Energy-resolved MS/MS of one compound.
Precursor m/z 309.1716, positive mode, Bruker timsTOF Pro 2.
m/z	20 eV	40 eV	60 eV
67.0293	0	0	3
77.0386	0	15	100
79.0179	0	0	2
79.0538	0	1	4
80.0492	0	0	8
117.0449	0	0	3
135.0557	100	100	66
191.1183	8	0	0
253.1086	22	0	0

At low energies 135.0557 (C7H7N2O+) dominates the spectrum; 77.0386 (C6H5+) does so at high energies.
Q: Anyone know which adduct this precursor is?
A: [M+H]+
Q: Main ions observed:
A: 253.1086 C14H13N4O+; 135.0557 C7H7N2O+; 77.0386 C6H5+
Q: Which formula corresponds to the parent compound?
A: C18H20N4O
Q: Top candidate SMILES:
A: C(=O)(Nc1ccccc1C#N)c1cc(C2CC2)n(C(C)(C)C)n1
